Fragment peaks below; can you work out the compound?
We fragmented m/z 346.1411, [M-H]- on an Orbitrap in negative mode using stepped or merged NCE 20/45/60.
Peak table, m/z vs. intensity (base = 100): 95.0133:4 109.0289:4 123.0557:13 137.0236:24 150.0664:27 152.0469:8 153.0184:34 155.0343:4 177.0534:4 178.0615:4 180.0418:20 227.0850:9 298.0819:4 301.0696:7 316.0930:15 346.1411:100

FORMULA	C17H21N3O5
SMILES	COc1cc(C(=O)NCc2nc(=O)c(C)c(C)[nH]2)cc(OC)c1OC
